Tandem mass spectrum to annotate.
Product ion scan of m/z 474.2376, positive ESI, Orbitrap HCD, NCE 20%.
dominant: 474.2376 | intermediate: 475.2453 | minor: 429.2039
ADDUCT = [M]+
FORMULA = C26H30N6O3
NAME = XMD8-92
SMILES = c1ccc2c(c1)C(=O)N(C)c1cnc(Nc3ccc(N4CCC(O)CC4)cc3OCC)nc1N2C
